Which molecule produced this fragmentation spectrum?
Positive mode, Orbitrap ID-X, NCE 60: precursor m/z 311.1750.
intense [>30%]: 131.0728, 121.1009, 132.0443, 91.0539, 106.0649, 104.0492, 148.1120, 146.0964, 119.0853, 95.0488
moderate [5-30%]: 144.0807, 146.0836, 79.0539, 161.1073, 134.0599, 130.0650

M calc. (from [M+H]+): 311.1750 - 1.0073 = 310.1677 Da
There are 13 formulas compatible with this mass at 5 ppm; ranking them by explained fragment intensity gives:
C19H22N2O2 -1.3 ppm, 100%
C12H19FN8O +3.7 ppm, 100%
C16H23FN2O3 -5.0 ppm, 100%
Coverage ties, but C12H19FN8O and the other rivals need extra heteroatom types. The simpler C19H22N2O2 is right (-1.3 ppm; RDBE 10).
MS2 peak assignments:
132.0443 C8H6NO+, loss of C11H17NO
131.0728 C9H9N+, loss of C10H14NO2
121.1009 C9H13+, loss of C10H10N2O2
106.0649 C7H8N+, loss of C12H15NO2
91.0539 C7H7+, loss of C12H16N2O2; benzyl/tropylium
Which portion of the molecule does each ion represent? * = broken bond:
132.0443 *NC(=O)C(*)c1ccccc1
121.1009 *c1ccc(C)c(C)c1C
91.0539 *C(*)c1ccccc1
We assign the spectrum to 2-methoxy-2-phenyl-N'-(2,3,4-trimethylbenzylidene)acetohydrazide, formula C19H22N2O2, SMILES COC(C(=O)NN=Cc1ccc(C)c(C)c1C)c1ccccc1.
